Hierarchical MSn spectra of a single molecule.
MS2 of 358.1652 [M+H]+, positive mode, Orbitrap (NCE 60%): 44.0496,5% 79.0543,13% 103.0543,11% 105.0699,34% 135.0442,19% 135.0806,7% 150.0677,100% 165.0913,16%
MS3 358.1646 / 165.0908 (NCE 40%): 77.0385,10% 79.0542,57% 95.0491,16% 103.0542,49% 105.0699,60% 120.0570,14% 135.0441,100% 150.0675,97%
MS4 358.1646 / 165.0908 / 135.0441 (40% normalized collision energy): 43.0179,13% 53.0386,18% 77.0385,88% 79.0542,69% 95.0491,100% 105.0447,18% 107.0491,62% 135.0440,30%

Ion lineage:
C20H24NO5+, minus C10H11NO3 gives C10H13O2+, minus C2H6 gives C8H7O2+
1. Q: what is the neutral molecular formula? C20H23NO5
2. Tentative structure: COc1ccc(OC)c(C(C)NC(=O)CCc2ccc(C(=O)O)cc2)c1
